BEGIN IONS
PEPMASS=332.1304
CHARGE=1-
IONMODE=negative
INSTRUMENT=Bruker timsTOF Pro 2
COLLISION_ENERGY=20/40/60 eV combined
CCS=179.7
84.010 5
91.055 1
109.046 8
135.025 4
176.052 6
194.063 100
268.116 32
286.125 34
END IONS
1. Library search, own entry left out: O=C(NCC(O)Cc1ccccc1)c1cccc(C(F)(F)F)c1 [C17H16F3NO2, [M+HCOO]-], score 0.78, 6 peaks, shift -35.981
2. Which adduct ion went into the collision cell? [M+HCOO]-
3. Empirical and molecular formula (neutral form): C17H18FNO2
4. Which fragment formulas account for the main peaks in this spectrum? 286.125 C17H17FNO2-; 268.116 C17H15FNO-; 194.063 C10H9FNO2-; 176.052 C10H7FNO-; 109.046 C7H6F-
5. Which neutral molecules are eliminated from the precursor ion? CH2O2 (formic acid from the adduct) to 286.125
6. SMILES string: c1ccc(CC(O)CNC(=O)Cc2ccc(F)cc2)cc1
7. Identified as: 2-(4-fluorophenyl)-N-(2-hydroxy-3-phenylpropyl)acetamide
